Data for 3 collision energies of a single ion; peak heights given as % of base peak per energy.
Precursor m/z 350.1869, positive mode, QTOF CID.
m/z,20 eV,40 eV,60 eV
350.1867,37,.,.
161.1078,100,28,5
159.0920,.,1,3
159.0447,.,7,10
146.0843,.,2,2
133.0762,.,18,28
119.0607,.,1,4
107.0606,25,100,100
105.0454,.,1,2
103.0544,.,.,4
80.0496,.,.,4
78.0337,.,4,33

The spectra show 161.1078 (C10H13N2+) as the strongest signal at low energy, with 107.0606 (C6H7N2+) taking its place at high energy.
{"adduct": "[M+H]+", "formula": "C21H23N3O2", "smiles": "Cc1c(C(=O)N(C)C2CCN(c3ccccn3)CC2)oc2ccccc12"}
